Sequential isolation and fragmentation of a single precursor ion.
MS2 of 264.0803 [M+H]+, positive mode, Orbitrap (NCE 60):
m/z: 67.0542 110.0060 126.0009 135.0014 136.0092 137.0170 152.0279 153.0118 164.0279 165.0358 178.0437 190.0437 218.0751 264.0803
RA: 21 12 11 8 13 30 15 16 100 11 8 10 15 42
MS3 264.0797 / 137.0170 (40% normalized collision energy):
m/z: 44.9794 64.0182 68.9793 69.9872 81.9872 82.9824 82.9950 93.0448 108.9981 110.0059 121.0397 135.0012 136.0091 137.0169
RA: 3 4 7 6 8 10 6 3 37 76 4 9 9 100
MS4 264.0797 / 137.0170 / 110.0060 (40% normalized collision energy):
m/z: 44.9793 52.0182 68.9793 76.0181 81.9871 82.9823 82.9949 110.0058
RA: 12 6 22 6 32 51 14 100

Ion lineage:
C12H14N3O2S+, minus C6H9NO2 gives C6H5N2S+, minus CHN gives C5H4NS+
FORMULA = C12H13N3O2S
SMILES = O=C(O)C1CCCN(c2ncnc3sccc23)C1
